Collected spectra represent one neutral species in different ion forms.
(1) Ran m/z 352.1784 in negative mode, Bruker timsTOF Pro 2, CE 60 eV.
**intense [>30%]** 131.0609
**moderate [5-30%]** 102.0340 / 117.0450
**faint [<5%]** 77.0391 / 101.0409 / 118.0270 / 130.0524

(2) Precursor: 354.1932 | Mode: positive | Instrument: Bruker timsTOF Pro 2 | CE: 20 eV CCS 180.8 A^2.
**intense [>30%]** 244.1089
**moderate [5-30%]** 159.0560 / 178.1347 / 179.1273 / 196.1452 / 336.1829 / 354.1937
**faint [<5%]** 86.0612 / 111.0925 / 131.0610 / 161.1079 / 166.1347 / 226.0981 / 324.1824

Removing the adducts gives 353.1857 from 352.1784 as [M-H]-, 353.1859 from 354.1932 as [M+H]+.
{"formula": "C19H23N5O2", "fragments": "from the [M+H]+ precursor, 336.1829 C19H22N5O+; 244.1089 C13H14N3O2+; 196.1452 C10H18N3O+; 178.1347 C10H16N3+; 159.0560 C9H7N2O+", "name": "2-(1H-indazol-3-yl)-N-[(2R,3S)-2-(1,3,5-trimethyl-1H-pyrazol-4-yl)oxolan-3-yl]acetamide", "smiles": "Cc1nn(C)c(C)c1C1OCCC1NC(=O)Cc1n[nH]c2ccccc12"}
